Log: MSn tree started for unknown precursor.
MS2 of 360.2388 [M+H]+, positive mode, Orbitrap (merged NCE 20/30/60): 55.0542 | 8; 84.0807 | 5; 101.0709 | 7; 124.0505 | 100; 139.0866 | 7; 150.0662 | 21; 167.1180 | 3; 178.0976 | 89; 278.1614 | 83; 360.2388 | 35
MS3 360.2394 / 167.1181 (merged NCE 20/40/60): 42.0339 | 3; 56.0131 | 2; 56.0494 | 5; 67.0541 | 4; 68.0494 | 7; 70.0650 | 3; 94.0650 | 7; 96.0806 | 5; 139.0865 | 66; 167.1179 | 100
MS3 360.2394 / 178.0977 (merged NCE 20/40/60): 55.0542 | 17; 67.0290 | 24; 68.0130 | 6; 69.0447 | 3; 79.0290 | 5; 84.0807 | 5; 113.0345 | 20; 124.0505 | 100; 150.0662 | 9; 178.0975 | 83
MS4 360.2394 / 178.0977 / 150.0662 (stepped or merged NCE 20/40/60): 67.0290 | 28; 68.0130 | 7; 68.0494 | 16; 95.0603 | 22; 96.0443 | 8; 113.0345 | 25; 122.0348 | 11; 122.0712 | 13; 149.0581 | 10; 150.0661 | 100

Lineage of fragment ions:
C19H30N5O2+, minus C10H15N3O gives C9H15N2O+
C19H30N5O2+, minus C10H18N2O gives C9H12N3O+, minus C2H4 gives C7H8N3O+
{"formula": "C19H29N5O2", "smiles": "O=C1NCCCN1C1CCN(c2cncc(OC3CCCCC3)n2)CC1"}
